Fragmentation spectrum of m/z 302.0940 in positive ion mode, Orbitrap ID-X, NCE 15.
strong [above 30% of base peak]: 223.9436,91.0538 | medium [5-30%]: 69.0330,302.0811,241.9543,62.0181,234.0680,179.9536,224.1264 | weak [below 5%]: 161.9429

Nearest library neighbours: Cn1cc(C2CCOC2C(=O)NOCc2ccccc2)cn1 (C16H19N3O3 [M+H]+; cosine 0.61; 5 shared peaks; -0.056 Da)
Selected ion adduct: [M+H]+
Which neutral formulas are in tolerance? C17H16ClNO2 (-0.8 ppm), C10H16ClN7S (-3.1 ppm), C9H13FN7O2P (+4.9 ppm); 22 CHNOPSFCl formulas within 5 ppm
Candidate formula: C17H16ClNO2
rdbe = 10
